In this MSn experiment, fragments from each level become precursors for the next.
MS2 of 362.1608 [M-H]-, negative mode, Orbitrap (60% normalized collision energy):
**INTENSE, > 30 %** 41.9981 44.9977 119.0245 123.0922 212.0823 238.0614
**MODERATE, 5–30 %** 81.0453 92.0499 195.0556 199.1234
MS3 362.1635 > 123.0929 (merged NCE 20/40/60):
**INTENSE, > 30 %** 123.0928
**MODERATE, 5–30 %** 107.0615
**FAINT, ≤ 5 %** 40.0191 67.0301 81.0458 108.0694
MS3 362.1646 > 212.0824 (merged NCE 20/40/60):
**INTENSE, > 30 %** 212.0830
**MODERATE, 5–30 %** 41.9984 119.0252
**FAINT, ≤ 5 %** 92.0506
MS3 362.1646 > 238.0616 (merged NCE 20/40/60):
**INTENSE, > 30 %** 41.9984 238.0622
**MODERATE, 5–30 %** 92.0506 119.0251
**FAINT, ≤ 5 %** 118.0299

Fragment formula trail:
C20H20N5O2- -(C13H9N3O2)-> C7H11N2-
C20H20N5O2- -(C8H10N2O)-> C12H10N3O-
C20H20N5O2- -(C7H12N2)-> C13H8N3O2-
{"formula": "C20H21N5O2", "smiles": "CC(C)(C)c1cc(C(=O)Nc2cccc(C(=O)Nc3ccncc3)c2)n[nH]1"}
